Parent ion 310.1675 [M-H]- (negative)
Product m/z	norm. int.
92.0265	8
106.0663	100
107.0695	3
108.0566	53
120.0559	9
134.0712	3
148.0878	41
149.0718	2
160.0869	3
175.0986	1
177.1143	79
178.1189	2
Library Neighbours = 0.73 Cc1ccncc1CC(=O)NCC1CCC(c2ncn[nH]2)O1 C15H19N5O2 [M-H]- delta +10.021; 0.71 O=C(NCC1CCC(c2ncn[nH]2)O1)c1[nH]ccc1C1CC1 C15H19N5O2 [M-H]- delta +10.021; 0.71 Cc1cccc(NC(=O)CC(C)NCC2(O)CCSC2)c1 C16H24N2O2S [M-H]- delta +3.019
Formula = C17H21N5O
Fragments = 177.1143 C9H13N4-; 148.0878 C8H10N3-; 120.0559 C6H6N3-; 108.0566 C5H6N3-; 106.0663 C7H8N-
Groups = amide, piperidine, pyrimidine
Smiles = Nc1nccc(C2CCCN(C(=O)c3cc[nH]c3C3CC3)C2)n1
Instrument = Bruker timsTOF Pro 2
Collision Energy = 40 eV
Ccs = 179.9
